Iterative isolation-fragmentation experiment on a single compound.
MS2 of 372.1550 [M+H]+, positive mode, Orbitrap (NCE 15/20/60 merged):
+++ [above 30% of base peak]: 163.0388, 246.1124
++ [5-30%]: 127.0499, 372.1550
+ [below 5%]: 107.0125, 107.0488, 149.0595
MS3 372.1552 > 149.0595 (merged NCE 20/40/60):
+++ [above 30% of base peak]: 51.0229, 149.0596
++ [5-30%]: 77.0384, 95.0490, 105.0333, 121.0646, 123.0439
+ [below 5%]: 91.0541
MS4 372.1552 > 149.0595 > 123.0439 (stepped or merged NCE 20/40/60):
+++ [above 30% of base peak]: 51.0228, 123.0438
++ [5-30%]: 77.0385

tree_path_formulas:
C19H22N3O5+ -(C10H13N3O3)-> C9H9O2+ -(C2H2)-> C7H7O2+
Question: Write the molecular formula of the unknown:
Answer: C19H21N3O5
Question: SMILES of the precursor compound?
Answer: COc1cnc(OC2CCN(C(=O)c3cccc4c3OCCO4)CC2)nc1
